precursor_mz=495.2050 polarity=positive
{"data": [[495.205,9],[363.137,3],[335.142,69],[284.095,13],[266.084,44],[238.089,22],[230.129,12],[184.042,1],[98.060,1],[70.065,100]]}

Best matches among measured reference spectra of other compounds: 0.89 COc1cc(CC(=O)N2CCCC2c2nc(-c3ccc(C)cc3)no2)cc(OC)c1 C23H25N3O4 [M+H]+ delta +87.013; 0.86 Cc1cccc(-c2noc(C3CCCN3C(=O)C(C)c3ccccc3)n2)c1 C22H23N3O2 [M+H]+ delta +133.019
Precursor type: [M+H]+
Enter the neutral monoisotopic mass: 494.1988
Give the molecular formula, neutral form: C26H30N4O4S
MS2 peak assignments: 335.142 C17H23N2O3S+, 266.084 C13H16NO3S+, 238.089 C12H16NO2S+, 230.129 C13H16N3O+, 70.065 C4H8N+
Anyone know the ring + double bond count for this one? 14
Which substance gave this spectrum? 1-(4-METHYLBENZENESULFONYL)-3-{2-[3-(2-METHYLPHENYL)-1,2,4-OXADIAZOL-5-YL]PYRROLIDINE-1-CARBONYL}PIPERIDINE
Enter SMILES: c1ccc(C)c(-c2noc(C3CCCN3C(=O)C3CCCN(S(=O)(=O)c4ccc(C)cc4)C3)n2)c1
Instrument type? Orbitrap ID-X
Energy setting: NCE 20
